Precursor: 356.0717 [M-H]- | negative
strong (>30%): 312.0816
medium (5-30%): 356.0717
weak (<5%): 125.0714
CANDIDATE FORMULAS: C12H18F3N3O2S2 (-0.8 ppm), C14H16FN3O5S (-1.4 ppm), C15H17F2N3OS2 (+2.4 ppm), C13H14F2N5O3P (-3.5 ppm), C10H9F6N7O (+4.8 ppm); 55 CHNOPSFCl formulas within 5 ppm
FORMULA: C14H16FN3O5S
NEUTRAL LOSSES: CO2 (carbon dioxide) to 312.0816
GROUPS: carboxylic acid, methoxy, aniline nitrogen, sulfonamide, benzene ring, pyrazole, aryl fluoride
SMILES: O=S(=O)(Nc1c(F)ccc(C)c1C(=O)O)c1cnn(CCOC)c1
INSTRUMENT: Orbitrap ID-X
COLLISION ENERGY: NCE 20
